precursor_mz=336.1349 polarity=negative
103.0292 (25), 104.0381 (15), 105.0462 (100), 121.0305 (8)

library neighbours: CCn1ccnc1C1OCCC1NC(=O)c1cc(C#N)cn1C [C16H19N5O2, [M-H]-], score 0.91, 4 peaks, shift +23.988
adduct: [M-H]-
formula: C19H19N3O3
groups: amide; nitrile; benzene ring
smiles: Cn1cc(C#N)cc1C(=O)NC(c1ccc2c(c1)OCCO2)C1CC1
name: 4-cyano-N-[cyclopropyl(2,3-dihydro-1,4-benzodioxin-6-yl)methyl]-1-methyl-1H-pyrrole-2-carboxamide
instrument: Bruker timsTOF Pro 2
collision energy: stepped 20/40/60 eV
ccs: 189.3
